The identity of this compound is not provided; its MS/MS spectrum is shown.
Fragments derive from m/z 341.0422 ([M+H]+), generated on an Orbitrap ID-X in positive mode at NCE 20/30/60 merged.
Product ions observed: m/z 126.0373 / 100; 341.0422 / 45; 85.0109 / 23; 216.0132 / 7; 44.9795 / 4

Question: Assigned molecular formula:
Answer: C13H17BrN4S
Question: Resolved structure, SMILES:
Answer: Cc1nc(C)c(CN2CC(Cn3cc(Br)cn3)C2)s1
